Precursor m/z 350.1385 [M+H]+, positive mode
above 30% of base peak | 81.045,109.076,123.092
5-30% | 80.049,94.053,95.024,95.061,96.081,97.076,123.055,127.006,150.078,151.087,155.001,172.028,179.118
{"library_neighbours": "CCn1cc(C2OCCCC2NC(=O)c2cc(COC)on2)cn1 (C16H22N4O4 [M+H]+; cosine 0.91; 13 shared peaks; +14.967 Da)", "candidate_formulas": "C16H20ClN5O2 (+1.9 ppm), C11H17F6N5O (-7.2 ppm), C9H25ClN5O5P (+8.7 ppm), C16H25F2NOS2 (-9.6 ppm); 71 CHNOPSFCl formulas within 10 ppm", "formula": "C16H20ClN5O2", "smiles": "CCn1cc(C2OCCCC2Nc2ncc(C(N)=O)cc2Cl)cn1", "name": "5-chloro-6-{[(2R,3S)-2-(1-ethyl-1H-pyrazol-4-yl)oxan-3-yl]amino}pyridine-3-carboxamide", "instrument": "Bruker timsTOF Pro 2", "collision_energy": "60 eV", "ccs": "173.5"}
